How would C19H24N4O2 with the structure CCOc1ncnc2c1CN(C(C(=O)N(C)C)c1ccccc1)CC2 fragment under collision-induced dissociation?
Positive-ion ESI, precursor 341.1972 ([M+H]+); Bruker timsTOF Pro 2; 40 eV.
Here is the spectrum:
91.054  25
118.065  32
123.055  3
134.097  100
137.071  5
151.087  2
165.103  2
240.113  41
268.145  51
CCS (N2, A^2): 180.6
